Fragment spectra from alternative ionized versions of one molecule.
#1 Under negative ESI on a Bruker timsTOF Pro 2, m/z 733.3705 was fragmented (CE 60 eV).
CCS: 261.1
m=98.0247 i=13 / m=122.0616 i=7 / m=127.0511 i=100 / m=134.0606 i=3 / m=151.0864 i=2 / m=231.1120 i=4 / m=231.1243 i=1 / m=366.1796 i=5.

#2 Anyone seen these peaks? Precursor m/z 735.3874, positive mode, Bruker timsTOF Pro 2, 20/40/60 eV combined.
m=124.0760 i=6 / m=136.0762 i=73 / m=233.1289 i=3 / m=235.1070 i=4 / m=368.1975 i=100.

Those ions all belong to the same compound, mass 367.1889 from 733.3705 as [2M-H]-, 367.1901 from 735.3874 as [2M+H]+.
1. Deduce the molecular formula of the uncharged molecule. C21H25N3O3
2. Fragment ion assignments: from the [2M-H]- precursor, 231.1120 C13H15N2O2-; 127.0511 C5H7N2O2-; 122.0616 C7H8NO-; 98.0247 C4H4NO2-
3. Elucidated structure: Cc1cc(C)c(CNC(=O)C2CC(=O)N(CCc3ccccc3)C2)c(=O)[nH]1
4. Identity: N-[(4,6-dimethyl-2-oxo-1,2-dihydropyridin-3-yl)methyl]-5-oxo-1-(2-phenylethyl)pyrrolidine-3-carboxamide
